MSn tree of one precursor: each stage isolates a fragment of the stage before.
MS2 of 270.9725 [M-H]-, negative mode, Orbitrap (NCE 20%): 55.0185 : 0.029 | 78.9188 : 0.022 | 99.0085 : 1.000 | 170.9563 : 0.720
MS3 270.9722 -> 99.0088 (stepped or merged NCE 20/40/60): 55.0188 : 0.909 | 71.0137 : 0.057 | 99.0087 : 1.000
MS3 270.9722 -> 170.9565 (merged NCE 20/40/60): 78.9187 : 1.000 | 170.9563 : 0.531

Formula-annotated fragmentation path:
C9H8BrN2O3- -(C5H5BrN2)-> C4H3O3-
C9H8BrN2O3- -(C4H4O3)-> C5H4BrN2-
Assigned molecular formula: C9H9BrN2O3. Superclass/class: Organic nitrogen compounds > Organonitrogen compounds > N-arylamides. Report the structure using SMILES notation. O=C(O)CCC(=O)Nc1ccc(Br)cn1. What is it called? Bikinin.
